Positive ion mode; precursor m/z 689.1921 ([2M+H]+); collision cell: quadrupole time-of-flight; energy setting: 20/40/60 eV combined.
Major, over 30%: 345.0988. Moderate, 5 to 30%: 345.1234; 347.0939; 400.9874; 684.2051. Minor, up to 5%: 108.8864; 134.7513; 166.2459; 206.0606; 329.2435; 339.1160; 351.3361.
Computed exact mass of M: 344.0928
Write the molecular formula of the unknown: C18H17ClN2O3
The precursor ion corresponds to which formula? C36H35Cl2N4O6+
Output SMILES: CN1CCN(C(=O)c2cccc3c2OCCO3)c2cc(Cl)ccc21
